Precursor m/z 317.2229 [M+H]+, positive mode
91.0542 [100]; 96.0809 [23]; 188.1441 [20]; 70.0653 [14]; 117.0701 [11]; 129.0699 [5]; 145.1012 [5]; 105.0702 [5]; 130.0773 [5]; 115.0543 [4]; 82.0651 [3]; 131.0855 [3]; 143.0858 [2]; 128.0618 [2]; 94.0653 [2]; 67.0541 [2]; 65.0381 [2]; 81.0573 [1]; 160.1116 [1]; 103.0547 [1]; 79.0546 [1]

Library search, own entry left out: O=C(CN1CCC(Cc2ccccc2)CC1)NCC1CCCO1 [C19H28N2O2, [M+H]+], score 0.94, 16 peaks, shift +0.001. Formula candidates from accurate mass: C19H28N2O2 (+1.7 ppm), C16H29FN2O3 (-1.9 ppm), C18H33ClO2 (-4.1 ppm); 12 CHNOPSFCl formulas within 10 ppm. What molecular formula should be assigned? C19H28N2O2. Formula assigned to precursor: C19H29N2O2+. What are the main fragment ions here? 188.1441 C13H18N+, 117.0701 C9H9+, 96.0809 C6H10N+, 91.0542 C7H7+, 70.0653 C4H8N+. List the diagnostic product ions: 91.0542 = benzyl/tropylium. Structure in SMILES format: O=C(CN1CCC(Cc2ccccc2)CC1)NC1CCOCC1. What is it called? 2-(4-benzylpiperidin-1-yl)-N-(oxan-4-yl)acetamide. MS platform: Bruker timsTOF Pro 2. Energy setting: 60 eV. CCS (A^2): 189.2.
